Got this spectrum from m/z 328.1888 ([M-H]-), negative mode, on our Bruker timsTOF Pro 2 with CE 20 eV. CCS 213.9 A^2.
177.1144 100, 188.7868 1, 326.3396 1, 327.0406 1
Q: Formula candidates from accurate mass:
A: C16H23N7O (-1.0 ppm), C14H28N5O2P (-6.0 ppm), C20H27NO3 (-9.2 ppm); 22 CHNOPSFCl formulas within 10 ppm
Q: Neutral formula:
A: C16H23N7O
Q: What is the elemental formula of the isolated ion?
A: C16H22N7O-
Q: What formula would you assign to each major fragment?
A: 177.1144 C9H13N4-
Q: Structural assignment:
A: CCCn1cc(NC(=O)N2CCN(c3ccnc(C)n3)CC2)cn1
Q: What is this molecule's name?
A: 4-(2-methylpyrimidin-4-yl)-N-(1-propyl-1H-pyrazol-4-yl)piperazine-1-carboxamide
